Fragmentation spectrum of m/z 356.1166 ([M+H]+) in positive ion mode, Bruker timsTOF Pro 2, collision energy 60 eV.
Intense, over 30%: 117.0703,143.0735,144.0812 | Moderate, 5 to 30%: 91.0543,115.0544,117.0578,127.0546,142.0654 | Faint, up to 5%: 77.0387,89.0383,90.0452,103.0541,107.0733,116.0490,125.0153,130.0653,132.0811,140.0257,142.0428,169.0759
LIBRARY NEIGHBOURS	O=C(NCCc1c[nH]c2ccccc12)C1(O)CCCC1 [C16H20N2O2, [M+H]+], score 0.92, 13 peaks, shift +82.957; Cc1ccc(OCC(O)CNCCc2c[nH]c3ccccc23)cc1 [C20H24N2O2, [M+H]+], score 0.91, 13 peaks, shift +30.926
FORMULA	C19H18ClN3O2
FRAGMENTS	144.0812 C10H10N+; 143.0735 C10H9N+; 115.0544 C9H7+
DIAGNOSTIC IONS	130.0653 = indolylmethyl (quinolinium), 77.0387 = phenyl
SMILES	Cc1ccc(NC(=O)C(=O)NCCc2c[nH]c3ccccc23)cc1Cl
